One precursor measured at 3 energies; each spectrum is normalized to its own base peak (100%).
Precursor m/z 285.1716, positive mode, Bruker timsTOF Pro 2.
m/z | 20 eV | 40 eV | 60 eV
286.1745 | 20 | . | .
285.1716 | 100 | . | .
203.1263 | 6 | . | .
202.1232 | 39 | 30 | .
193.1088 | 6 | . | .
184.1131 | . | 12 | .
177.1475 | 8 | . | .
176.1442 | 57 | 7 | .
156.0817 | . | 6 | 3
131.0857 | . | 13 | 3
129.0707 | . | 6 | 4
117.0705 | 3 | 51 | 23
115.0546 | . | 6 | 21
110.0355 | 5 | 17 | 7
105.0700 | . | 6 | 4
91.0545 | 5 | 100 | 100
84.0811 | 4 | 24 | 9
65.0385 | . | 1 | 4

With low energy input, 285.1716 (C16H21N4O+) is the prominent product ion; with high energy input, 91.0545 (C7H7+) is.
Question: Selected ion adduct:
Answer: [M+H]+
Question: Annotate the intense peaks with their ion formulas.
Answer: 202.1232 C13H16NO+; 184.1131 C13H14N+; 176.1442 C12H18N+; 131.0857 C10H11+; 117.0705 C9H9+; 115.0546 C9H7+; 110.0355 C4H4N3O+; 91.0545 C7H7+
Question: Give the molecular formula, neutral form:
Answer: C16H20N4O
Question: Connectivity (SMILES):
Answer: O=C(Nc1cn[nH]c1)N1CCCCC1Cc1ccccc1
